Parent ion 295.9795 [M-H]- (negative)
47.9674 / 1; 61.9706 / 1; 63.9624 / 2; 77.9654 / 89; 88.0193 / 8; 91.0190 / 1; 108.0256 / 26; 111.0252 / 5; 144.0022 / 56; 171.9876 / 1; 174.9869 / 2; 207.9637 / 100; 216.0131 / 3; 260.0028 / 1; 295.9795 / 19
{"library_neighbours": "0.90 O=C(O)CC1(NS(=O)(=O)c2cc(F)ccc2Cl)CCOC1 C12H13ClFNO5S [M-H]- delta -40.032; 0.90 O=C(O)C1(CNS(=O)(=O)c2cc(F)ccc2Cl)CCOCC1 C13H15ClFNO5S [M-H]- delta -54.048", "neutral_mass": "296.9874", "candidate_formulas": "C9H3N3O9 (-0.5 ppm), C13H3F4NOS (-1.2 ppm), C9H9ClFNO5S (-2.1 ppm); 29 CHNOPSFCl formulas within 5 ppm", "formula": "C9H9ClFNO5S", "precursor_ion": "C9H8ClFNO5S-", "groups": "carboxylic acid; alcohol; sulfonamide; benzene ring; aryl fluoride; aryl chloride", "name": "(2S)-3-(2-chloro-5-fluorobenzenesulfonamido)-2-hydroxypropanoic acid", "smiles": "O=C(O)C(O)CNS(=O)(=O)c1cc(F)ccc1Cl", "instrument": "Orbitrap ID-X, MSn scans merged into one pseudo-MS2", "collision_energy": "merged NCE 20/30/40/60"}
